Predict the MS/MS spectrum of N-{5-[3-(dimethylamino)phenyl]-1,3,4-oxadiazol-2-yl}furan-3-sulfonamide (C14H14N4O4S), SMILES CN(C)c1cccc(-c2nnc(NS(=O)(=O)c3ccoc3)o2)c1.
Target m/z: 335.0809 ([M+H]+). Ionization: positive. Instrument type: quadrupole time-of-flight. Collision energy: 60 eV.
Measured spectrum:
121.089 999
106.065 568
120.081 384
203.093 347
145.076 284
161.070 192
79.055 185
77.039 175
